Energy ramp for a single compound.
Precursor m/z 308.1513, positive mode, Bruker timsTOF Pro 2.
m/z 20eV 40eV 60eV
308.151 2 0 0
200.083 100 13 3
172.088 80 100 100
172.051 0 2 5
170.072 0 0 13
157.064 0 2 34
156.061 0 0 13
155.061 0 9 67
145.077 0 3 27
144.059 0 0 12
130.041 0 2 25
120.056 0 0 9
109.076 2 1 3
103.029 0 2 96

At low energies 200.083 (C11H10N3O+) dominates the spectrum; 172.088 (C10H10N3+) does so at high energies.
What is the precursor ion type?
[M+H]+
What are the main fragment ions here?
200.083 C11H10N3O+; 172.088 C10H10N3+; 170.072 C10H8N3+; 155.061 C10H7N2+; 145.077 C9H9N2+; 130.041 C7H4N3+; 103.029 C6H3N2+
Elemental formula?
C17H17N5O
Q: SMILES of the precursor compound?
Cc1cccc(NC(=O)C2CCCN2c2ncccc2C#N)n1
